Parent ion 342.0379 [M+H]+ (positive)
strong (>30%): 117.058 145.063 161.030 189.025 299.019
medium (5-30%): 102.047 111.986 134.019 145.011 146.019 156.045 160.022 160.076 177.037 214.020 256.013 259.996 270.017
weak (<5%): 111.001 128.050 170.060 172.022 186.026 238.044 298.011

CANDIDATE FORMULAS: C12H12Cl2F3N3O (-1.0 ppm), C15H7F4NO4 (-1.5 ppm), C16H11N3O2S2 (+4.0 ppm), C10H17Cl2F3NO2P (-5.8 ppm); 114 CHNOPSFCl formulas within 10 ppm
FORMULA: C16H11N3O2S2
RDBE: 13
SMILES: c1(OC)ccc(-c2cc3nc(-c4nccs4)[nH]c(=O)c3s2)cc1
INSTRUMENT: Bruker timsTOF Pro 2
COLLISION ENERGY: 60 eV
